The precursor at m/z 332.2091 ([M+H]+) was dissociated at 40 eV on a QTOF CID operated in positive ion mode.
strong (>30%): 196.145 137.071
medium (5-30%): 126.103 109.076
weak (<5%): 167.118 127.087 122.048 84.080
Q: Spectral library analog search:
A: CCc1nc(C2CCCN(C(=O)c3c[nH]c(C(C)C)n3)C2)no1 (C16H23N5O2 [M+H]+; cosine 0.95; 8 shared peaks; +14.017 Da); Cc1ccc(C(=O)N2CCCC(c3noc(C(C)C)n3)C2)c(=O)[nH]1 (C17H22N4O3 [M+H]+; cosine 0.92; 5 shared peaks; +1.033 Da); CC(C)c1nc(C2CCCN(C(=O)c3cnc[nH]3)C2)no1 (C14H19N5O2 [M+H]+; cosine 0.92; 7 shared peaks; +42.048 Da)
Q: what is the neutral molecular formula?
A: C17H25N5O2
Q: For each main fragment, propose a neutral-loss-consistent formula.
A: 196.145 C10H18N3O+; 137.071 C7H9N2O+; 126.103 C6H12N3+; 109.076 C6H9N2+
Q: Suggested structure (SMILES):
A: CC(C)c1nc(C(=O)N2CCCC(c3noc(C(C)C)n3)C2)c[nH]1
